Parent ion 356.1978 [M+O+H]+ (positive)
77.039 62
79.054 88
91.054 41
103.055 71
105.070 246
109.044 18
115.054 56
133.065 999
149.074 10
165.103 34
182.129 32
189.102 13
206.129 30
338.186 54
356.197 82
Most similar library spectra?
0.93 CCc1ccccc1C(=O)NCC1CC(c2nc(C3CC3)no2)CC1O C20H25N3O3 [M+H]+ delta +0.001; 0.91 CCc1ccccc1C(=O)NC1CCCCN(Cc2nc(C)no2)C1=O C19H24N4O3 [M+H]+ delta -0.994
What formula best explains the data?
C20H25N3O2
Give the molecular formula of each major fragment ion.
338.186 C20H24N3O2+; 133.065 C9H9O+; 115.054 C9H7+; 105.070 C8H9+; 103.055 C8H7+; 91.054 C7H7+; 79.054 C6H7+; 77.039 C6H5+
Which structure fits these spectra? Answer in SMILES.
COc1cccc2c1C(C(=O)NCc1cnn(CC3CCC3)c1)CC2
Instrument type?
Bruker timsTOF Pro 2
CE:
20/40/60 eV combined
Collision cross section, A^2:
188.2
